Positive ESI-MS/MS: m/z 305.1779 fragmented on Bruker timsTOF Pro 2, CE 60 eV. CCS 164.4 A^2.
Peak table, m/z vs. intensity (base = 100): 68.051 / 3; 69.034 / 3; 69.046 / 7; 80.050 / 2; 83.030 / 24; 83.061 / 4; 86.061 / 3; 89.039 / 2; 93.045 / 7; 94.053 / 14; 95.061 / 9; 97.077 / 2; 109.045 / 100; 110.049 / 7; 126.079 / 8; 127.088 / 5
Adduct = [M+H]+
Formula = C16H21FN4O
Smiles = c1(CCC(C)NC2COCC2n2ccnn2)ccccc1F
